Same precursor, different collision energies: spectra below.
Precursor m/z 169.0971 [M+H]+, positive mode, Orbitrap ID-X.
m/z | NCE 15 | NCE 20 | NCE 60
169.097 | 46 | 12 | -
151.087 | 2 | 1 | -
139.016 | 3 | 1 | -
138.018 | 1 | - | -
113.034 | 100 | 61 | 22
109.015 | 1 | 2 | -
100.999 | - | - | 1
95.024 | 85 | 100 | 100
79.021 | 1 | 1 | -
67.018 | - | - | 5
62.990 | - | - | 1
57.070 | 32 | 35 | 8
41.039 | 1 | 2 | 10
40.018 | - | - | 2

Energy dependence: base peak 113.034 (C4H5N2O2+) at low CE -> 95.024 (C4H3N2O+) at high CE.
formula	C8H12N2O2
smiles	CC(C)Cn1nccc1C(=O)O
name	1-ISOBUTYL-1H-PYRAZOLE-5-CARBOXYLIC ACID
